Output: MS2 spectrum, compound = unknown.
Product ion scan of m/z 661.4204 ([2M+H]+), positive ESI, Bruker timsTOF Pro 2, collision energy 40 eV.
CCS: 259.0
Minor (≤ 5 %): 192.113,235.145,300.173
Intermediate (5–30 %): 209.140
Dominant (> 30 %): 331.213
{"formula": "C18H26N4O2", "smiles": "Cc1c(C2C(NC(C)CCc3ccco3)CC(=O)N2C)cnn1C"}
